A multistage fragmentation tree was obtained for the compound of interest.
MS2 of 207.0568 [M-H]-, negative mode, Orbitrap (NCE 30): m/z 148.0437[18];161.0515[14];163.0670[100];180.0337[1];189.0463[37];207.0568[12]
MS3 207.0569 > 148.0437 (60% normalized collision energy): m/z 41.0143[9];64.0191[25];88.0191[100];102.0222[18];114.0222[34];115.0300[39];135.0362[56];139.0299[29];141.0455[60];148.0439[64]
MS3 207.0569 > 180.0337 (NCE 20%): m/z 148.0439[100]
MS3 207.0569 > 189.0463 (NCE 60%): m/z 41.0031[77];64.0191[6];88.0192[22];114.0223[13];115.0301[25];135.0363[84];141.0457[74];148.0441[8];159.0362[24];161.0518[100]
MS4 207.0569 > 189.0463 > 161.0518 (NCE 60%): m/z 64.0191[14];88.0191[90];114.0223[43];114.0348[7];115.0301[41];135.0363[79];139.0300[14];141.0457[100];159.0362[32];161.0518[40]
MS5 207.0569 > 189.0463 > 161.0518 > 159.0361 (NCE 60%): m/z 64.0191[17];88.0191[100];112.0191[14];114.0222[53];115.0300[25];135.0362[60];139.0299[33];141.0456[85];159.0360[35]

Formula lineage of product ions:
C10H8FN2O2- -(C2H3O2)-> C8H5FN2-
C10H8FN2O2- -(C2H3)-> C8H5FN2O2-
C10H8FN2O2- -(H2O)-> C10H6FN2O- -(CO)-> C9H6FN2- -(H2)-> C9H4FN2-
Assigned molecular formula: C10H9FN2O2
Proposed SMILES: O=C(O)CCc1nc2c(F)cccc2[nH]1
